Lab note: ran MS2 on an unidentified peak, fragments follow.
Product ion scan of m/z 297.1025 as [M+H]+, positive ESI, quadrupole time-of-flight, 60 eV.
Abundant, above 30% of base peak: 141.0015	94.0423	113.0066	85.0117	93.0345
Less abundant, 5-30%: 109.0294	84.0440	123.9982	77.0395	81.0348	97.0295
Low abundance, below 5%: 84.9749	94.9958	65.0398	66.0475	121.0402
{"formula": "C12H16N4O3S", "name": "4-(2-methylpropoxy)-N-(1H-1,2,3-triazol-4-yl)benzene-1-sulfonamide", "smiles": "CC(C)COc1ccc(S(=O)(=O)Nc2c[nH]nn2)cc1"}
